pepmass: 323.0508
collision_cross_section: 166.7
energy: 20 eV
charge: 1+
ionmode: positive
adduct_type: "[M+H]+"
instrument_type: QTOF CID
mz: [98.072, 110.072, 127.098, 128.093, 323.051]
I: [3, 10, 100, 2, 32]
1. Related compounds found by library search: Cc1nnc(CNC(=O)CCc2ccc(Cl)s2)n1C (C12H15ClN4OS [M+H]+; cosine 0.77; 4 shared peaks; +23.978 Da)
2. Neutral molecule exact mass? 322.0429
3. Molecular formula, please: C13H15BrN4O
4. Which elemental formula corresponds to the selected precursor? C13H16BrN4O+
5. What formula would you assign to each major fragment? 127.098 C5H11N4+, 110.072 C5H8N3+, 98.072 C4H8N3+
6. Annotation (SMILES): Cc1nnc(CNC(=O)Cc2cccc(Br)c2)n1C
